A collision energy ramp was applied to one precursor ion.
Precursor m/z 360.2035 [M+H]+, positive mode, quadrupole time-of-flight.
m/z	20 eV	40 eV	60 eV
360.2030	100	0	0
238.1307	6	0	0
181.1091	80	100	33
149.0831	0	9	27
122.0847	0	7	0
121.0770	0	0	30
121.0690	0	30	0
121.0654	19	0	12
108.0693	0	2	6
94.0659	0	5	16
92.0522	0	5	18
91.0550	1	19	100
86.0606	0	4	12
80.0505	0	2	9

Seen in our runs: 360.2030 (C18H26N5O3+) tops the low-energy scan, 91.0550 (C7H7+) tops the high-energy scan.
Major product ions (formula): 181.1091 C8H13N4O+; 149.0831 C7H9N4+; 121.0770 C7H9N2+; 121.0654 C8H9O+; 94.0659 C6H8N+; 92.0522 C6H6N+; 91.0550 C7H7+; 86.0606 C4H8NO+
Candidate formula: C18H25N5O3
Compound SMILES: n1n[nH]cc1C1CN(CC(=O)N(C)Cc2ccccc2OC)CC1OC
